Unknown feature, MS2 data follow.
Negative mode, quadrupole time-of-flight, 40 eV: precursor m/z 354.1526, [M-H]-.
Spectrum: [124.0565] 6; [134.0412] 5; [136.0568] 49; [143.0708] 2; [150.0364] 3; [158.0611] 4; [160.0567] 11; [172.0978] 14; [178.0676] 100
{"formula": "C18H23F2NO4", "smiles": "C(CCc1c(F)cccc1F)C(=O)NCC(C(=O)O)C1CCOCC1"}
